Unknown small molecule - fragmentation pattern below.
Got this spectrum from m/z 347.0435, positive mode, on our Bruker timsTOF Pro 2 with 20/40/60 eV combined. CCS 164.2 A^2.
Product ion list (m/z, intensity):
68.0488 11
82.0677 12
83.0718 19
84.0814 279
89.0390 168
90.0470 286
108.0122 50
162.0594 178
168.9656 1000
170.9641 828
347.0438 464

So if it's [M+H]+, the molecule itself is 347.0435 - 1.0073 = 346.0362 Da.
Elemental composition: C13H19BrN2O2S, +3.4 ppm, RDBE 5.
The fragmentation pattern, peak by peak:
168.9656 C7H6Br+, loss of C6H14N2O2S
162.0594 C6H12NO2S+, loss of C7H8BrN
90.0470 C7H6+, loss of C6H14BrN2O2S
89.0390 C7H5+, loss of C6H15BrN2O2S
84.0814 C5H10N+, loss of C8H10BrNO2S; tetrahydropyridinium (piperidine type)
These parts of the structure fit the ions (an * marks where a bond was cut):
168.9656 *Cc1ccccc1Br
162.0594 *C1CCN(S(C)(=O)=O)CC1
90.0470 *Cc1ccccc1*
89.0390 *Cc1ccccc1*
It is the C13H19BrN2O2S compound drawn as CS(=O)(=O)N1CCC(NCc2ccccc2Br)CC1.
